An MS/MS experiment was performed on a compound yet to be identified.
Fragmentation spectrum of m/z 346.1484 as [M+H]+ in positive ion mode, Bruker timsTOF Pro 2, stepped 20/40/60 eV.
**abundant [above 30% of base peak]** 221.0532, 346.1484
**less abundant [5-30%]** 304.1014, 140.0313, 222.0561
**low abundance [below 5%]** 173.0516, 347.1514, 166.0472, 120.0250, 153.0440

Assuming [M+H]+, subtracting the adduct gives 346.1484 - 1.0073 = 345.1411 Da for the neutral.
Within 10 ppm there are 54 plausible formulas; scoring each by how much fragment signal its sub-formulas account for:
C12H29ClN3O2PS +1.3 ppm, 97%
C17H17F2N5O +2.9 ppm, 97%
C10H25FN5O3PS +3.3 ppm, 95%
C19H23NO3S +3.6 ppm, 92%
C13H24N5O2PS +6.6 ppm, 97%
Coverage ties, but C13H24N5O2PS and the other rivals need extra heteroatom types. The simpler C17H17F2N5O is right (+2.9 ppm; RDBE 11).
Taking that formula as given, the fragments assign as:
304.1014 C14H12F2N5O+, loss of propene (C3H6)
221.0532 C11H7F2N2O+, loss of C6H11N3
Give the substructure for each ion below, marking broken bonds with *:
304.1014 *n1cc(NC(=O)c2nn(-c3c(F)cccc3F)cc2C)cn1
221.0532 *C(=O)c1nn(-c2c(F)cccc2F)cc1C
Solution: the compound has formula C17H17F2N5O and SMILES Cc1cn(-c2c(F)cccc2F)nc1C(=O)Nc1cnn(C(C)C)c1.
